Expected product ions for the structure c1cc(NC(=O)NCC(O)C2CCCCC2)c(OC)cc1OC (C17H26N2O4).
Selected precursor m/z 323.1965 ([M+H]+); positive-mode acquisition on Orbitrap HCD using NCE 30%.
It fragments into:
mz <- c(126.1272, 144.1378, 154.0858)
intensity <- c(992, 743, 999)
label <- c("C8H16N+", "C8H18NO+", "C8H12NO2+")
